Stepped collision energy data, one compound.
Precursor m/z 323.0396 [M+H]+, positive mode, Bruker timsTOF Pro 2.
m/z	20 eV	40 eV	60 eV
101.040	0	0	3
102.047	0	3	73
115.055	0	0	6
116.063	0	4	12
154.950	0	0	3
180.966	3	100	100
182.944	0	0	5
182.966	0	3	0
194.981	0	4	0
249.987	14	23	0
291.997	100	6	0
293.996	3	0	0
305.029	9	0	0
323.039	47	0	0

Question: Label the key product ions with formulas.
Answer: 291.997 C13H11BrNO2+; 249.987 C11H9BrNO+
Question: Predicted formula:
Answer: C14H15BrN2O2
Question: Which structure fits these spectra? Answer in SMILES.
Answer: c1(Br)ccc(-c2oc(CCC(=O)NC)nc2C)cc1
